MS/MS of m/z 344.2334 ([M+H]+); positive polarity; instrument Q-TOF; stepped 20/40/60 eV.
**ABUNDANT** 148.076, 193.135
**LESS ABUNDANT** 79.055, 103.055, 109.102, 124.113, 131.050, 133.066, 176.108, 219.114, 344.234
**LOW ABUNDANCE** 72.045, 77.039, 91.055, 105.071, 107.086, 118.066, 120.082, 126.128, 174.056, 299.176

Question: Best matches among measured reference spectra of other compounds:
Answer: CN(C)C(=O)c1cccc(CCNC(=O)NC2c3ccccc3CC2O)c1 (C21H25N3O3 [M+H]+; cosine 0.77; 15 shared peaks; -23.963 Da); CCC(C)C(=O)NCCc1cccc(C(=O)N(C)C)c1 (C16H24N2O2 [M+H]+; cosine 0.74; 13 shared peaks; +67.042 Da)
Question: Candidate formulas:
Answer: C11H31FN7O2P (+0.1 ppm), C20H29N3O2 (+0.4 ppm), C10H27F2N9O2 (+1.6 ppm), C15H29F4N3O (+4.2 ppm), C19H34ClNO2 (-4.9 ppm); 19 CHNOPSFCl formulas within 10 ppm
Question: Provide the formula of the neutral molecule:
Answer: C20H29N3O2
Question: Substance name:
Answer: 3-(2-{[({bicyclo[2.2.1]heptan-2-yl}methyl)carbamoyl]amino}ethyl)-N,N-dimethylbenzamide
Question: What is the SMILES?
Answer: CN(C)C(=O)c1cccc(CCNC(=O)NCC2CC3CCC2C3)c1
